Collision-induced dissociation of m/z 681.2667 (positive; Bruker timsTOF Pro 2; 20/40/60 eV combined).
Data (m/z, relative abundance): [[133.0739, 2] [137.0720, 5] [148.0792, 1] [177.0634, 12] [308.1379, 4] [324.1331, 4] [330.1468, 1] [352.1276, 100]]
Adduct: [2M+Na]+. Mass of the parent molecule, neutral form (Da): 329.1376. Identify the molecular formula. C17H19N3O4. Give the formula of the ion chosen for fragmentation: C34H38N6NaO8+. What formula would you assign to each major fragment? 352.1276 C17H19N3NaO4+; 308.1379 C16H19N3NaO2+; 137.0720 C7H9N2O+. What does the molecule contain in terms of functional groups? carboxylic acid, amide, benzene ring, pyrazole. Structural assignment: Cc1nn(C)c(C)c1C(=O)N1CCOc2ccccc2C1C(=O)O.
